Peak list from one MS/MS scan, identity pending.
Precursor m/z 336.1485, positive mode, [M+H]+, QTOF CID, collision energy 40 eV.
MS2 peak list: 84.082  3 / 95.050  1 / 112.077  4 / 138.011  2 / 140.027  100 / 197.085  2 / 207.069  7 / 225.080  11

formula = C17H22ClN3O2
smiles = CN(C(=O)C1CCCC1N)C1CCN(c2ccccc2Cl)C1=O
